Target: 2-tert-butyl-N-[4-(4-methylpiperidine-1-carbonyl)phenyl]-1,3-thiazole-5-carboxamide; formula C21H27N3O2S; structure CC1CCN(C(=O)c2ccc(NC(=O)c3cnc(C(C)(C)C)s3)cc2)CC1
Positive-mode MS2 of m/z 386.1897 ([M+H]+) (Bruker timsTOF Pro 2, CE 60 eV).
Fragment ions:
140.0532 (100) <C7H10NS+> | 168.0482 (82) <C8H10NOS+> | 83.9904 (64) <C3H2NS+> | 121.0285 (21) | 170.0449 (6) | 153.0238 (4) <C7H7NOS+> | 86.0062 (4) <C3H4NS+> | 93.0338 (4) <C6H5O+> | 125.0299 (4) <C6H7NS+> | 146.0241 (3) <C8H4NO2+> | 83.0857 (3) <C6H11+> | 127.0450 (3) <C6H9NS+> | 84.0812 (2) <C5H10N+> | 287.0850 (2) <C15H15N2O2S+> | 271.0538 (2) <C14H11N2O2S+>
